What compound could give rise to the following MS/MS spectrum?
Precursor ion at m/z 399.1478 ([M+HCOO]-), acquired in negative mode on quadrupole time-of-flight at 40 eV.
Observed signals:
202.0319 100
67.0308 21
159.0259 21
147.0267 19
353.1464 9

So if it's [M+HCOO]-, the molecule itself is 399.1478 - 44.9982 = 354.1496 Da.
Formula: C19H22N4OS, -5.2 ppm, RDBE 11 (one of 68 candidates at 10 ppm).
Peak-by-peak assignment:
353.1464 C19H21N4OS-, loss of formic acid from the adduct (CH2O2)
202.0319 C11H8NOS-, loss of C9H15N3O2
159.0259 C10H7S-, loss of C10H16N4O3
147.0267 C9H7S-, loss of C11H16N4O3
67.0308 C3H3N2-, loss of C17H20N2O3S
Cleavage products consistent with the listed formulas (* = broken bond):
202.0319 *C(=O)NCCc1csc2ccccc12
159.0259 *CCc1csc2ccccc12
147.0267 *Cc1csc2ccccc12
67.0308 *n1ccnc1
Correct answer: c12ccccc1scc2CCNC(=O)N1CCC(n2ccnc2)CC1 with formula C19H22N4OS
